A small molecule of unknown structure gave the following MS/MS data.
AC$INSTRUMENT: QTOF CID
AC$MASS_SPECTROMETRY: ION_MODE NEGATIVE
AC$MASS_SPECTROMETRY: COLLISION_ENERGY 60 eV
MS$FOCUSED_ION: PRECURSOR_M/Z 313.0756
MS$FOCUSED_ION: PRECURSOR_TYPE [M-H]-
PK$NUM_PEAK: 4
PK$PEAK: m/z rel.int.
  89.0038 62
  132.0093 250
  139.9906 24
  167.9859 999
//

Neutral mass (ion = [M-H]-): 313.0756 + 1.0073 = 314.0829 Da.
Of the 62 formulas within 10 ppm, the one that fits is C17H15ClN2O2 (+2.1 ppm, RDBE 11).
How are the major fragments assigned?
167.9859 C7H3ClNO2-, loss of C10H11N
132.0093 C7H2NO2-, loss of C10H12ClN
89.0038 C6HO-, loss of C11H13ClN2O
Substructures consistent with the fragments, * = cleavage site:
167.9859 *Oc1ccc(NC(*)=O)cc1Cl
The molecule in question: N-[3-chloro-4-(propan-2-yloxy)phenyl]-4-cyanobenzamide (C17H15ClN2O2), SMILES O=C(Nc1ccc(OC(C)C)c(Cl)c1)c1ccc(C#N)cc1.
